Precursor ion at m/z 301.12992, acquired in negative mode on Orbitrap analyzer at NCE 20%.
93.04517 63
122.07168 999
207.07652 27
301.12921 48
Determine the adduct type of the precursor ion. [M-H]-
Formula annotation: C15H18N4O3
Note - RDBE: 9
What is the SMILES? COc1ccc(NC(=O)N2CCc3nc[nH]c3C2)cc1OC
Proposed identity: N-(3,4-DIMETHOXYPHENYL)-1H,4H,5H,6H,7H-IMIDAZO[4,5-C]PYRIDINE-5-CARBOXAMIDE
